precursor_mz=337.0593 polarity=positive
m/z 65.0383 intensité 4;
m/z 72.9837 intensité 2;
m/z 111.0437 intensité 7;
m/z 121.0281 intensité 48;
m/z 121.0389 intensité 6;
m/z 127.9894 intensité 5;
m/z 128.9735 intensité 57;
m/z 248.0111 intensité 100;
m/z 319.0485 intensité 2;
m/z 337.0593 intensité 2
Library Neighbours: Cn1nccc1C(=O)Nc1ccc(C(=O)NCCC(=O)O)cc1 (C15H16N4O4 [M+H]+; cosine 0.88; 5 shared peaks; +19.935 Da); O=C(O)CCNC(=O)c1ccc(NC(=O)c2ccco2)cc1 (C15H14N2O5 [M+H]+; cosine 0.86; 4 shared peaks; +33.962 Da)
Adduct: [M+H]+
Formula: C15H13ClN2O5
Groups: carboxylic acid; amide; benzene ring; furan; aryl chloride
Smiles: O=C(O)CCNC(=O)c1ccc(NC(=O)c2ccc(Cl)o2)cc1
Instrument: Orbitrap ID-X
Collision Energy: stepped or merged NCE 15/20/60
